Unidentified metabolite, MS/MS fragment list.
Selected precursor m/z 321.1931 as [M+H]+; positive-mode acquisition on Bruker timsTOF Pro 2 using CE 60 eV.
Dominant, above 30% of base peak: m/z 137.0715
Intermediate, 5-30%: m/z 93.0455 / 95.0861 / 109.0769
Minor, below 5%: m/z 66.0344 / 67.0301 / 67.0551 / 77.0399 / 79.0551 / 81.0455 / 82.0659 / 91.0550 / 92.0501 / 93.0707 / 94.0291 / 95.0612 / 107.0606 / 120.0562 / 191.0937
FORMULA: C16H24N4O3
SMILES: O=C(NC1CCC(CO)CC1)c1cc(N2CCOCC2)ncn1
